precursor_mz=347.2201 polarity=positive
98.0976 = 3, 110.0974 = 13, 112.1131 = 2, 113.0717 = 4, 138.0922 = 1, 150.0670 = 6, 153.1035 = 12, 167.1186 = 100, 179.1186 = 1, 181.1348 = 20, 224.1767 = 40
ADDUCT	[M+H]+
NEUTRAL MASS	346.2117
CANDIDATE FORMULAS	C12H29F3N6S (+0.5 ppm), C15H31N4O3P (-1.6 ppm), C17H26N6O2 (+3.2 ppm), C22H26N4 (-8.4 ppm); 27 CHNOPSFCl formulas within 10 ppm
FORMULA	C17H26N6O2
SMILES	C1(=O)N(CC)CCN1C1CCN(C(C)C(=O)Nc2ncccn2)CC1
INSTRUMENT	Bruker timsTOF Pro 2
COLLISION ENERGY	40 eV
CCS	183.3
